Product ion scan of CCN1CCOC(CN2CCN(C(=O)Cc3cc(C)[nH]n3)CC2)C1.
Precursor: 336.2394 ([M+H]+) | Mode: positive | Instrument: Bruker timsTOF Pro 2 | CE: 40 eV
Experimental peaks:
#Peak m/z	rel. int. [%]
95.061	42
99.092	33
102.092	23
123.056	26
128.108	98
166.097	24
192.114	40
214.192	100
